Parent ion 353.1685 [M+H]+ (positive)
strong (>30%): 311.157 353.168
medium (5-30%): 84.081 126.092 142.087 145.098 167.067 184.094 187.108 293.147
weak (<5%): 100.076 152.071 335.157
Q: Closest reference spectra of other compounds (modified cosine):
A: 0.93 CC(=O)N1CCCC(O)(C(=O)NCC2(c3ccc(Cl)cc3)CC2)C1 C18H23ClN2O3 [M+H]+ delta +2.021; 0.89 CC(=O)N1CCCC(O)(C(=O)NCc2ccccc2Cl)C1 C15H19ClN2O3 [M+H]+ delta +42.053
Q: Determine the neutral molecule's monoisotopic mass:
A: 352.1598
Q: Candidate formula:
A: C18H22F2N2O3
Q: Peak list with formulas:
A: 311.157 C16H21F2N2O2+, 293.147 C16H19F2N2O+, 187.108 C8H15N2O3+, 184.094 C10H12F2N+, 167.067 C10H9F2+, 145.098 C6H13N2O2+, 142.087 C7H12NO2+, 84.081 C5H10N+
Q: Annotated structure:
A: CC(=O)N1CCCC(O)(C(=O)NCC2(c3ccc(F)cc3F)CC2)C1
Q: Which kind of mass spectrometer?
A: Bruker timsTOF Pro 2
Q: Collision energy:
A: 20 eV
Q: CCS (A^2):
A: 177.4
